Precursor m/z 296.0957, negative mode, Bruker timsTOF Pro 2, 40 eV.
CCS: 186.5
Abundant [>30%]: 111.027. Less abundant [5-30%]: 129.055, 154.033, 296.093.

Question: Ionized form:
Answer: [M-H]-
Question: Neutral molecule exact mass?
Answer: 297.1035
Question: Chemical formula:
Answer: C14H19NO4S
Question: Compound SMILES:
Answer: Cc1cc(C(=O)NCC2(C(=O)O)CCOCC2)sc1C
